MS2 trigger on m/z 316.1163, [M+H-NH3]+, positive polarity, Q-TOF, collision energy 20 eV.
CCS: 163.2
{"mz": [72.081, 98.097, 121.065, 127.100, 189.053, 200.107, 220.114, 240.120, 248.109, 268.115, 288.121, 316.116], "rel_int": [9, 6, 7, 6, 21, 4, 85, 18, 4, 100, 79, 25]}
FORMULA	C15H19F3N2O3
SMILES	C(NC(=O)C(C)Oc1ccccc1C(F)(F)F)C(C)(C)C(N)=O
